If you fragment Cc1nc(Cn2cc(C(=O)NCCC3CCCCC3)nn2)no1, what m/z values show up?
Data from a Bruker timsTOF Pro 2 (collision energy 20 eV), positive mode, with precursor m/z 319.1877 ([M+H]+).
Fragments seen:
97.0403 = 7 = C4H5N2O+; 111.1178 = 10 = C8H15+; 128.1440 = 57 = C8H18N+; 164.0461 = 70; 166.0621 = 11; 207.1499 = 13; 221.1769 = 18; 249.1714 = 100; 263.1872 = 11; 291.1822 = 10; 319.1878 = 9 = C15H23N6O2+
Collision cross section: 186.0
